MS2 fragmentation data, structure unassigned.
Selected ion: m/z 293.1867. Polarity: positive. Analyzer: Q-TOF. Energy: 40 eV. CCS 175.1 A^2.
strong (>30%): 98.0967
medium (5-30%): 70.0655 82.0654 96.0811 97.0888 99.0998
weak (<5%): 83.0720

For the [M+H]+ case the neutral comes to 293.1867 - 1.0073 = 292.1794 Da.
Taking C16H24N2O3 from the 14 candidates at 10 ppm (+2.5 ppm error, RDBE 6).
Peak-by-peak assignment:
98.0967 C6H12N+, loss of C10H13NO3
97.0888 C6H11N+, loss of C10H14NO3
96.0811 C6H10N+, loss of C10H15NO3
82.0654 C5H8N+, loss of C11H17NO3
70.0655 C4H8N+, loss of C12H17NO3
Here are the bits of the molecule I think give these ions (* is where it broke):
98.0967 *C1CCCN(C)C1
97.0888 *C1CCCN(C)C1
96.0811 *C1CCCN(C)C1
82.0654 *C1CCCN(*)C1
Result: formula C16H24N2O3, SMILES c1cccc(OCC(=O)NC2CCCN(C)C2)c1OCC
